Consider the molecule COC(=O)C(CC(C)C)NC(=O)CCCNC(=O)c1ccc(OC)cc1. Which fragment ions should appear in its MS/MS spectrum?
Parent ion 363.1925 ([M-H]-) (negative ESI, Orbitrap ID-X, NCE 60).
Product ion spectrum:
TALL: 41.998 [CNO-] | MEDIUM: 66.034 [C4H4N-], 123.032, 124.112, 150.055, 186.055
